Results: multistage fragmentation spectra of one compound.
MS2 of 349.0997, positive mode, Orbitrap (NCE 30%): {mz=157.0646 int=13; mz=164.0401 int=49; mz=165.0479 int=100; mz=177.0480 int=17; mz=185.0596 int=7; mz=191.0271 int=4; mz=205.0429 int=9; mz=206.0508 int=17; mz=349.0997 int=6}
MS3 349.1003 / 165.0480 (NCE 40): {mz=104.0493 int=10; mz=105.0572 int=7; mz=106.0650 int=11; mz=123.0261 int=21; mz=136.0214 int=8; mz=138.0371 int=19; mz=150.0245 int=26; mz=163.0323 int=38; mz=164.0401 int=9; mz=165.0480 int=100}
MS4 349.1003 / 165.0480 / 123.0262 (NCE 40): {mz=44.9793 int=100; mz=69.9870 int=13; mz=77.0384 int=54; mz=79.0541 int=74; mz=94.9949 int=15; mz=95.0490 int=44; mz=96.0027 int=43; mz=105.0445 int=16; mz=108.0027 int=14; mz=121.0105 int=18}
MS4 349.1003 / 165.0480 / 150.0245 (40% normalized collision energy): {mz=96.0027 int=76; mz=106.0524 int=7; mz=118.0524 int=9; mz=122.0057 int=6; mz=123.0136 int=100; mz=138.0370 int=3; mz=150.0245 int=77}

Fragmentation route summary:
C20H17N2O2S+, minus C12H8O2 gives C8H9N2S+, minus CH2N2 gives C7H7S+
C20H17N2O2S+, minus C12H8O2 gives C8H9N2S+, minus CH3 gives C7H6N2S+
- By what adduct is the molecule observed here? [M+H]+
- Molecular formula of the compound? C20H16N2O2S
- Suggested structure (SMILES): O(CC(=O)Nc1nc2ccc(C)cc2s1)c1cccc2ccccc12
